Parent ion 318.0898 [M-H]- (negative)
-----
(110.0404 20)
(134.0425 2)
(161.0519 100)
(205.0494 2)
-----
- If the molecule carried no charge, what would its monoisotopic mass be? 319.0968
- what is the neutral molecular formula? C15H14FN3O4
- Parent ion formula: C15H13FN3O4-
- Structure, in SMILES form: c1cn(-c2ccc(F)cc2)nc1C(=O)N1CCOCC1C(=O)O
- Instrument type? Bruker timsTOF Pro 2
- CE: 40 eV
- CCS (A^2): 181.7
